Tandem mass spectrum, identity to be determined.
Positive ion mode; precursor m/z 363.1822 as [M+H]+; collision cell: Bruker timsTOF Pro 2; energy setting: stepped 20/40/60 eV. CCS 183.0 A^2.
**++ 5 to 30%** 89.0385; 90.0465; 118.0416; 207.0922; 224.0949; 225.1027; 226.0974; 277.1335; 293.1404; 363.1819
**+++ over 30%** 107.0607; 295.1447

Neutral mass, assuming [M+H]+: 363.1822 - 1.0073 = 362.1749 Da.
Exam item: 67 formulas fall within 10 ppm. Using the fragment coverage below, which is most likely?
C21H22N4O2 +1.8 ppm, 100%
C11H20F2N10O2 +2.9 ppm, 100%
C13H26N6O4S +3.6 ppm, 100%
C14H19FN10O +6.0 ppm, 100%
Parsimony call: C21H22N4O2 (+1.8 ppm, RDBE 13) beats C11H20F2N10O2, which covers the fragments equally but needs more heteroatom kinds.
Can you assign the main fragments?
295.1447 C18H19N2O2+, loss of C3H4N2
293.1404 C17H17N4O+, loss of C4H6O
277.1335 C18H17N2O+, loss of C3H6N2O
225.1027 C14H13N2O+, loss of C7H10N2O
207.0922 C14H11N2+, loss of C7H12N2O2
107.0607 C6H7N2+, loss of C15H16N2O2
90.0465 C7H6+, loss of C14H17N4O2
Substructures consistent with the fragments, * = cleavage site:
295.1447 *Cc1ccc(C(=O)Nc2ccc(NC(=O)C(C)C)cc2)cc1
293.1404 *Nc1ccc(NC(=O)c2ccc(Cn3cccn3)cc2)cc1
225.1027 *Cc1ccc(C(=O)Nc2ccc(N*)cc2)cc1
107.0607 *Nc1ccc(N*)cc1
Conclusion: N-[4-(2-methylpropanamido)phenyl]-4-[(1H-pyrazol-1-yl)methyl]benzamide, C21H22N4O2, CC(C)C(=O)Nc1ccc(NC(=O)c2ccc(Cn3cccn3)cc2)cc1.
